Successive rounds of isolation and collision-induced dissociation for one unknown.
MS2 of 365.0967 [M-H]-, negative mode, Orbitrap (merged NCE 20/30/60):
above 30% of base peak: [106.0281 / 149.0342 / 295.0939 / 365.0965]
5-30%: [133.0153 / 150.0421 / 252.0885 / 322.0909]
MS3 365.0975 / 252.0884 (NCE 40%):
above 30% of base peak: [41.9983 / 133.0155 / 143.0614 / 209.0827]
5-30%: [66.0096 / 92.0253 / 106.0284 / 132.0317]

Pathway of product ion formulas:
C15H12F3N6O2-, minus C2H2F3NO gives C13H10N5O-
1. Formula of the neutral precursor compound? C15H13F3N6O2
2. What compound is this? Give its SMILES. n1c(N)nc(OCc2ccc(CNC(=O)C(F)(F)F)cc2)c2[nH]cnc12
